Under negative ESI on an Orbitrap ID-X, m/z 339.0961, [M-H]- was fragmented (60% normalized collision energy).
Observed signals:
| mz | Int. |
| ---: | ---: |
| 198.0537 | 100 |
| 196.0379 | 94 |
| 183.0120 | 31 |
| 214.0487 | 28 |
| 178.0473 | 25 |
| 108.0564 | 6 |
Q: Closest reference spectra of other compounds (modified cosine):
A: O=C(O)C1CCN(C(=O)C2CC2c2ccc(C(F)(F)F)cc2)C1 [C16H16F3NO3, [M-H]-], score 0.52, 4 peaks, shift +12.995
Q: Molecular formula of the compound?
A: C16H15F3N2O3
Q: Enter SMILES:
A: C1(C(=O)O)CCN(C(=O)c2cc3cc(C(F)(F)F)ccc3n2C)C1
